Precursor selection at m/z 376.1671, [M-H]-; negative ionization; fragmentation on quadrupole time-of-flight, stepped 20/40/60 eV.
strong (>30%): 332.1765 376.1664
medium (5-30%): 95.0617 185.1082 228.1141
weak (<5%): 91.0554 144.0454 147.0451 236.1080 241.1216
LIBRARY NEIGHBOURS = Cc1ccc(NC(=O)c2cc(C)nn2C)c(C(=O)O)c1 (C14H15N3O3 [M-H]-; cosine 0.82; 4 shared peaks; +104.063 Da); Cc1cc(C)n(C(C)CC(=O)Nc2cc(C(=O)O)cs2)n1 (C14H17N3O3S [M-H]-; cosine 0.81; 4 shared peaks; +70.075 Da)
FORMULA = C22H23N3O3
FRAGMENTS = 332.1765 C21H22N3O-, 236.1080 C16H14NO-, 228.1141 C13H14N3O-, 185.1082 C12H13N2-, 144.0454 C9H6NO-, 95.0617 C5H7N2-, 91.0554 C7H7-
NAME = 2-({3-[(3,5-dimethyl-1H-pyrazol-1-yl)methyl]phenyl}formamido)-3-phenylpropanoic acid
SMILES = Cc1cc(C)n(Cc2cccc(C(=O)NC(Cc3ccccc3)C(=O)O)c2)n1
